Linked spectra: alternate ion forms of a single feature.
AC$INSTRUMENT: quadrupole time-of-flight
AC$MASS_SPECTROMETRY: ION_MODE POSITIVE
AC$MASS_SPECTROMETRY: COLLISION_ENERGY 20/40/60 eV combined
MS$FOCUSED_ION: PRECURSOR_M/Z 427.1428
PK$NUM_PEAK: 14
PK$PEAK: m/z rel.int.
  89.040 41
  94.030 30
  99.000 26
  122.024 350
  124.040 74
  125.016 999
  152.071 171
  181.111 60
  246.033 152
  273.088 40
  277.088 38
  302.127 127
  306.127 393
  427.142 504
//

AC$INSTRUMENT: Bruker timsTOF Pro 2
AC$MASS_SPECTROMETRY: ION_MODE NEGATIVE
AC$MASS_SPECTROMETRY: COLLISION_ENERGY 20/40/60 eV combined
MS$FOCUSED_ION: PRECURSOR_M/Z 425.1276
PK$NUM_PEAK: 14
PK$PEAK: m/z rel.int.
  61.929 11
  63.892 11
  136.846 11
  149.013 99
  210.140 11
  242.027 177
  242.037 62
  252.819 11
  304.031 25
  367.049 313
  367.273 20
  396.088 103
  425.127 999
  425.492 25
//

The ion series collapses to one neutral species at 426.1355 from 427.1428 as [M+H]+; 426.1349 from 425.1276 as [M-H]-.
formula	C23H23ClN2O4
fragments	from the [M+H]+ precursor, 152.071 C8H10NO2+; 125.016 C7H6Cl+; 124.040 C6H6NO2+; 122.024 C6H4NO2+; 89.040 C7H5+
name	1-[(2-chlorophenyl)methyl]-N-(2,5-diethoxyphenyl)-6-oxo-1,6-dihydropyridine-3-carboxamide
smiles	CCOc1ccc(OCC)c(NC(=O)c2ccc(=O)n(Cc3ccccc3Cl)c2)c1
